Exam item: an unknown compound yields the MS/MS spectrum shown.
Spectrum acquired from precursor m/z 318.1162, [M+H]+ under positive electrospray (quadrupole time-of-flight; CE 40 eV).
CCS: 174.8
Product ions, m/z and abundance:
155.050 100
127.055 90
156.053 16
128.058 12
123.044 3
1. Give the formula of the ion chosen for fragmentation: C17H20NO3S+
2. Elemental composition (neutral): C17H19NO3S
3. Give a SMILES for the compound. CC1C(C)S(=O)(=O)CCN1C(=O)c1ccc2ccccc2c1
